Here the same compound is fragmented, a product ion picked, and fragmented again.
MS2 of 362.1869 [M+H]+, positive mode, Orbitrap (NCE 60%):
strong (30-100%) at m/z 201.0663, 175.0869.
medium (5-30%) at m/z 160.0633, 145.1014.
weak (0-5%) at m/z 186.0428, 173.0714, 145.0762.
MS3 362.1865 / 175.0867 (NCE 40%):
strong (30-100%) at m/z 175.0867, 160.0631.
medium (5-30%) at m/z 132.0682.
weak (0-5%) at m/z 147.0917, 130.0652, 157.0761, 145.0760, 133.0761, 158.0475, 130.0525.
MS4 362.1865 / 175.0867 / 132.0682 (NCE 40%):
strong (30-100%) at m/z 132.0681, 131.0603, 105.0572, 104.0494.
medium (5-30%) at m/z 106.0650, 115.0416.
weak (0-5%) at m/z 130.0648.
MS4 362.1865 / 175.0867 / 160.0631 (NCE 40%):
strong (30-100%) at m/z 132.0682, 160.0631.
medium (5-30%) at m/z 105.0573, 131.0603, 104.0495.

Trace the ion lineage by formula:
C22H24N3O2+, minus C12H13NO gives C10H11N2O+, minus C2H3O gives C8H8N2+
C22H24N3O2+, minus C12H13NO gives C10H11N2O+, minus CH3 gives C9H8N2O+
formula	C22H23N3O2
smiles	Cn1c(=O)ccc2ccc(NC(=O)NC3(C)CCCc4ccccc43)cc21
